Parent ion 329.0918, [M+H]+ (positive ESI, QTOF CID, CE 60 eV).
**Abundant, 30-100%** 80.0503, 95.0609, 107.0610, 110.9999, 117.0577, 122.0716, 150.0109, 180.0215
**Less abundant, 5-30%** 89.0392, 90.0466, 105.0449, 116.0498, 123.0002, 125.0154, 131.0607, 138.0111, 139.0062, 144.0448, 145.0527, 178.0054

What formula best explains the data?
C15H13ClN6O
Structure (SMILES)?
C1c2[nH]cnc2CCN1C(=O)c1cn(-c2ccc(Cl)cc2)nn1
